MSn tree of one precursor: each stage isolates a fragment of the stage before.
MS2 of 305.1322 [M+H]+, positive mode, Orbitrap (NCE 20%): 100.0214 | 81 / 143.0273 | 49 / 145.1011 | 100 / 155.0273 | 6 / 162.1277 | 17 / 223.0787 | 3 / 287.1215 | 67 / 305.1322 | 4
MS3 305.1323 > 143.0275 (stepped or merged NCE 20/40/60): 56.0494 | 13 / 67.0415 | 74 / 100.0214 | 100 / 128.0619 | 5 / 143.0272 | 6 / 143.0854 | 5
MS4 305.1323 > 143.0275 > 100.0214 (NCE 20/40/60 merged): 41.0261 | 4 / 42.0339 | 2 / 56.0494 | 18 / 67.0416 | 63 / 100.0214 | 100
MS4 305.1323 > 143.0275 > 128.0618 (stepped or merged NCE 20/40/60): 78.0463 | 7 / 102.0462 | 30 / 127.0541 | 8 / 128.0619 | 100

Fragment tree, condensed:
C16H21N2O2S+ -(C11H14O)-> C5H7N2OS+ -(CHNO)-> C4H6NS+
What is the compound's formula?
C16H20N2O2S
Propose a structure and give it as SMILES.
C(C)(O)(CCc1ccccc1)CNC(=O)Nc1cccs1
